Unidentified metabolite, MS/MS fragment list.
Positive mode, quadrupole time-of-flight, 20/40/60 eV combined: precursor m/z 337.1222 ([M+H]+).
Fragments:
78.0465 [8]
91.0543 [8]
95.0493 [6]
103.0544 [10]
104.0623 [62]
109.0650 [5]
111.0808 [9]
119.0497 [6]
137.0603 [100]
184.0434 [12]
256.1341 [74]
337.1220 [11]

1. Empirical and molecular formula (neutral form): C16H20N2O4S
2. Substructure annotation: amide; sulfonamide; benzene ring; furan
3. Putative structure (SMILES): Cc1oc(C)c(C(=O)NCc2ccc(CS(N)(=O)=O)cc2)c1C
